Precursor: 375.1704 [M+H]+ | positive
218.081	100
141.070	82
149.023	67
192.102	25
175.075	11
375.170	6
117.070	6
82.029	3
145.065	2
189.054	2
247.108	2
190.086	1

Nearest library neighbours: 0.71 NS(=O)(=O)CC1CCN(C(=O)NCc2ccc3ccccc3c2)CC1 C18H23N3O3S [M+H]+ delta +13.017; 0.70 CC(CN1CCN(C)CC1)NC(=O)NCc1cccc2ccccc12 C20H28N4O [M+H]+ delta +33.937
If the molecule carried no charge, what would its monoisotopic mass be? 374.1630
Which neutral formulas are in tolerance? C14H24FN6O3P (-0.1 ppm), C23H22N2O3 (+0.2 ppm), C15H32ClO6P (+1.7 ppm); 46 CHNOPSFCl formulas within 5 ppm
Predicted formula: C23H22N2O3
Major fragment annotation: 218.081 C12H12NO3+; 192.102 C11H14NO2+; 175.075 C11H11O2+; 141.070 C11H9+; 117.070 C9H9+
Compound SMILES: O=C(NCc1cccc2ccccc12)N1CCC(c2ccc3c(c2)OCO3)C1
Instrument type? Orbitrap ID-X
Energy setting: 30% (normalized)
